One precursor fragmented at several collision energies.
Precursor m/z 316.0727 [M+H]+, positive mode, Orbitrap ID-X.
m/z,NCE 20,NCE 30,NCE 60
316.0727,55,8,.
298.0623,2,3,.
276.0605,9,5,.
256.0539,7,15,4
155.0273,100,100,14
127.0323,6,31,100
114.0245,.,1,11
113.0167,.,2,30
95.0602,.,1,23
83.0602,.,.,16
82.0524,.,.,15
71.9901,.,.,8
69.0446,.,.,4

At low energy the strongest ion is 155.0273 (C6H7N2OS+), but at high energy 127.0323 (C5H7N2S+) outgrows it.
{"formula": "C13H12F3N3OS", "smiles": "Cn1ccnc1SCC(=O)Nc1ccccc1C(F)(F)F"}
